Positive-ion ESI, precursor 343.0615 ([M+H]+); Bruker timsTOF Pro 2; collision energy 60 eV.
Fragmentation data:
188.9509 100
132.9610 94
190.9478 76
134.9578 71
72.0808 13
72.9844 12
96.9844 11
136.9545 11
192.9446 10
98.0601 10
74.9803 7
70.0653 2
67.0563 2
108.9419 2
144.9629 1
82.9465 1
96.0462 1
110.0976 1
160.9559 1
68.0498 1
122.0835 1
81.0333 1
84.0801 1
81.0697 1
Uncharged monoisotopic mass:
342.0538
Q: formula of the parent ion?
C15H17Cl2N2O3+
Exercise: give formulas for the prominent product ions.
188.9509 C7H3Cl2O2+, 132.9610 C5H3Cl2+, 98.0601 C5H8NO+, 96.9844 C5H2Cl+, 72.0808 C4H10N+
m/z 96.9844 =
C5H2Cl+
Lost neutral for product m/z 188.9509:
C8H14N2O
Characteristic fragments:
70.0653 = pyrrolinium (proline/pyrrolidine immonium)
What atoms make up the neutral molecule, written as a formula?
C15H16Cl2N2O3
Calculate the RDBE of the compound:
8
What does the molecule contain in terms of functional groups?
amide, lactam, phenol, benzene ring, aryl chloride
Assigned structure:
O=C(NCC1CC(=O)N(C2CC2)C1)c1c(O)cc(Cl)cc1Cl
Compound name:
2,4-dichloro-N-[(1-cyclopropyl-5-oxopyrrolidin-3-yl)methyl]-6-hydroxybenzamide
